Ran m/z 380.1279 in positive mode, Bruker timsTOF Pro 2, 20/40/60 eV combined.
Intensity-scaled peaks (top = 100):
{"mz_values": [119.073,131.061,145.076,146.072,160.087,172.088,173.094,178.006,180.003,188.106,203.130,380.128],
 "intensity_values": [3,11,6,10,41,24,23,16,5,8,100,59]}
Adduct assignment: [M+H]+. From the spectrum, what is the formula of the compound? C20H18ClN5O. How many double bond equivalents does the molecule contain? 14. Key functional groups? amide, benzene ring, indole, aryl chloride. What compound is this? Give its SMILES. CC(c1ccc(-n2cncn2)cc1)N(C)C(=O)c1cc2cc(Cl)ccc2[nH]1.
